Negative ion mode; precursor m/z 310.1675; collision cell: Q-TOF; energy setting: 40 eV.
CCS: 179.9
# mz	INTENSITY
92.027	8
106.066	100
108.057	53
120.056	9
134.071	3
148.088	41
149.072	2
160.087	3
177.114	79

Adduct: [M-H]-
Formula: C17H21N5O
Smiles: Nc1nccc(C2CCCN(C(=O)c3cc[nH]c3C3CC3)C2)n1
